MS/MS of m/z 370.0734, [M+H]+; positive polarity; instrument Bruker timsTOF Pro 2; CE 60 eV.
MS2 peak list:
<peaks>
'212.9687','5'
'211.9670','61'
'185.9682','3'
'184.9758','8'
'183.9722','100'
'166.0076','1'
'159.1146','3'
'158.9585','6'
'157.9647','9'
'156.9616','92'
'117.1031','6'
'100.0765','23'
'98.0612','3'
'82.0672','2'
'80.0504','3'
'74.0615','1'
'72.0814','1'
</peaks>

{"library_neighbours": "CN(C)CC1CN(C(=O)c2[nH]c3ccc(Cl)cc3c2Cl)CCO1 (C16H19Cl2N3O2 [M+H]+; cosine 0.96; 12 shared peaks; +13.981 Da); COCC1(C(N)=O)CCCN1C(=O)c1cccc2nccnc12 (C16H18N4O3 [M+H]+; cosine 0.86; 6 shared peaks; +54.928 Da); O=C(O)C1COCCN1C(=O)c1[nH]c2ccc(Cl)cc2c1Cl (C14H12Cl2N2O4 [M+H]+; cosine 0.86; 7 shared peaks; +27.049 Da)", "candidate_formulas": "C9H19ClF2N3O6P (-1.8 ppm), C15H8F5N5O (+3.3 ppm), C16H17Cl2N3O3 (+3.9 ppm), C10H16ClN5O8 (-7.1 ppm), C13H21FNO4PS2 (+7.5 ppm); 138 CHNOPSFCl formulas within 10 ppm", "formula": "C16H17Cl2N3O3", "fragments": "211.9670 C9H4Cl2NO+; 183.9722 C8H4Cl2N+; 100.0765 C5H10NO+", "diagnostic_ions": "100.0765 = methylene-morpholinium", "smiles": "CC(=O)NCC1CN(C(=O)c2[nH]c3ccc(Cl)cc3c2Cl)CCO1"}
